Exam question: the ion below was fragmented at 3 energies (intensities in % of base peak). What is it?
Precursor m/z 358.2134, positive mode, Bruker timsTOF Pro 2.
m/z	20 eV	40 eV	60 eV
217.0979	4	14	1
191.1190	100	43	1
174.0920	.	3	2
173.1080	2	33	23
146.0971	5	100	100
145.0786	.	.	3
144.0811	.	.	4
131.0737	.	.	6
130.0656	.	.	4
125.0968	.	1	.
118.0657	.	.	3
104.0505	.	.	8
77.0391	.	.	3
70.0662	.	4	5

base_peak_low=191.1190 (C11H15N2O+); base_peak_high=146.0971 (C10H12N+)
adduct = [M+H]+
fragments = 217.0979 C12H13N2O2+, 191.1190 C11H15N2O+, 173.1080 C11H13N2+, 146.0971 C10H12N+
formula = C20H27N3O3
smiles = O=C(NC1CCCN(c2ccccc2)C1=O)NC1CCCC2OCCC12
name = 3-(octahydro-1-benzofuran-4-yl)-1-(2-oxo-1-phenylpiperidin-3-yl)urea
